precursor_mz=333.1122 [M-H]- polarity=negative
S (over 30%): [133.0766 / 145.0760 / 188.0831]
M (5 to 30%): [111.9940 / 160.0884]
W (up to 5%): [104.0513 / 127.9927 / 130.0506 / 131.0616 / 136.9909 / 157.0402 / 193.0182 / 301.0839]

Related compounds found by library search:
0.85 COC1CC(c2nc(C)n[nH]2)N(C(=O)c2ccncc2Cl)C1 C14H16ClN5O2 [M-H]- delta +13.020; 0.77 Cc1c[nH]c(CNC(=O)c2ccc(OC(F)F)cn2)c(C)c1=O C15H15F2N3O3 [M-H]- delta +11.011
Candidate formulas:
C16H19ClN4O2 (-0.5 ppm), C8H23ClN6O4S (+1.4 ppm), C14H20F6S (+1.5 ppm), C10H23FN2O7S (-4.6 ppm), C10H24Cl2N4O4 (+6.0 ppm); 74 CHNOPSFCl formulas within 10 ppm
Formula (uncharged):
C16H19ClN4O2
Q: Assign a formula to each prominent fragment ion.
193.0182 C9H6ClN2O-, 188.0831 C10H10N3O-, 160.0884 C9H10N3-, 157.0402 C9H5N2O-, 133.0766 C8H9N2-
Annotated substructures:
amide, methoxy, pyridine, pyrrolidine, imidazole, aryl chloride
Structure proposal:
COC1CC(c2nc(C)c(C)[nH]2)N(C(=O)c2ccncc2Cl)C1
Which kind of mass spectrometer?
Bruker timsTOF Pro 2
Which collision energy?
40 eV
Collision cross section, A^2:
175.4
